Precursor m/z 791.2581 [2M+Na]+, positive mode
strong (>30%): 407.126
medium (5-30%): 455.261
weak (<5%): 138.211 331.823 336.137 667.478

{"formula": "C20H21ClN4O2", "instrument": "Bruker timsTOF Pro 2", "collision_energy": "20/40/60 eV combined", "ccs": "279.8"}
